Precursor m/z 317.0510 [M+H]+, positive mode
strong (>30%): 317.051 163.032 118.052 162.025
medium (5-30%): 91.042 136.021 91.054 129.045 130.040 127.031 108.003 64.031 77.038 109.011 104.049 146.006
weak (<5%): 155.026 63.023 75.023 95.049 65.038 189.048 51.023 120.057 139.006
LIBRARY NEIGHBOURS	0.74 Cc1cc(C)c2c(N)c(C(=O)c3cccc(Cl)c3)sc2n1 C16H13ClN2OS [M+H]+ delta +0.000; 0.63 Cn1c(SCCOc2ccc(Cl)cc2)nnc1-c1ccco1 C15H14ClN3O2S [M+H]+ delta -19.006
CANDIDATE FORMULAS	C16H13ClN2OS (0.0 ppm), C14H15ClFO3P (+1.9 ppm), C8H8F4N4O5 (+2.0 ppm), C8H17ClN4O3S2 (+2.1 ppm); 36 CHNOPSFCl formulas within 5 ppm
FORMULA	C16H13ClN2OS
DIAGNOSTIC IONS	77.038 = phenyl
SMILES	Clc1ccc(OCCSc2ncnc3ccccc23)cc1
INSTRUMENT	Orbitrap ID-X, MSn scans merged into one pseudo-MS2
COLLISION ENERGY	NCE 20/40/45/60 merged
